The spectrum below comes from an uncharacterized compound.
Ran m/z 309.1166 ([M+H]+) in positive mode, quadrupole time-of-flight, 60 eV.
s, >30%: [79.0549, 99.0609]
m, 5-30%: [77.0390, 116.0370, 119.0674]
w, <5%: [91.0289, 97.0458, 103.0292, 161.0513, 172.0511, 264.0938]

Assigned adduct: [M+H]+. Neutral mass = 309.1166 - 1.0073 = 308.1093 Da.
Within 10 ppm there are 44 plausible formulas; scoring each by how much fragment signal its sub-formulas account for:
C14H14F2N4O2 +2.7 ppm, 100%
C9H15ClF2N8 +5.5 ppm, 96%
C17H13FN4O +6.4 ppm, 96%
C9H17FN6O3S +8.6 ppm, 98%
The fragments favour C14H14F2N4O2 (+2.7 ppm; RDBE 9).
Observed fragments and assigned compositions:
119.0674 C6H9F2+, loss of C8H6N4O2
116.0370 C7H4N2+, loss of C7H11F2N2O2
99.0609 C6H8F+, loss of C8H7FN4O2
77.0390 C6H5+, loss of C8H10F2N4O2
Everything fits NC(=O)c1ccc(-c2noc(C3CCC(F)(F)CC3)n2)cn1, a C14H14F2N4O2 molecule.
